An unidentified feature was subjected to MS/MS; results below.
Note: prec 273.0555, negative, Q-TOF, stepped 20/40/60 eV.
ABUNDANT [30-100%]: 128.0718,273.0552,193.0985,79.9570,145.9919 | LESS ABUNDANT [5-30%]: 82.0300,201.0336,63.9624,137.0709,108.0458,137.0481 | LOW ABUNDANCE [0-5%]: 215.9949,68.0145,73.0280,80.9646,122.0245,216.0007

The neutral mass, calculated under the [M-H]- assumption, is 273.0555 + 1.0073 = 274.0628 Da.
Searched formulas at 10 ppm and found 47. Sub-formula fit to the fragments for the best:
C10H14N2O5S +1.6 ppm, 98%
C7H15FN2O6S -2.6 ppm, 87%
C11H16ClN2O2P -3.7 ppm, 96%
C8H17ClFN2O3P -7.9 ppm, 86%
Annotation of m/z 63.9624 as O2S- requires C10H14N2O5S; C11H16ClN2O2P cannot supply it.
Fragment-based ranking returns C10H14N2O5S; error = +1.6 ppm, RDBE = 5.
Fragment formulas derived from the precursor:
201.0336 C7H9N2O3S-, loss of C3H4O2
145.9919 C4H4NO3S-, loss of C6H9NO2
128.0718 C6H10NO2-, loss of C4H3NO3S
108.0458 C6H6NO-, loss of C4H7NO4S
82.0300 C4H4NO-, loss of C6H9NO4S
79.9570 O3S-, loss of C10H13N2O2
63.9624 O2S-, loss of C10H13N2O3
Portions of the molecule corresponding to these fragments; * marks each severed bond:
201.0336 *N(C1CC1)S(=O)(=O)Cc1ccon1
145.9919 *S(=O)(=O)Cc1ccon1
128.0718 *N(C1CC1)C(C)C(=O)O
108.0458 *C(=O)C(C)N(*)C1CC1
With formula C10H14N2O5S, the structure that explains the spectrum is S(=O)(=O)(Cc1ccon1)N(C1CC1)C(C)C(=O)O.
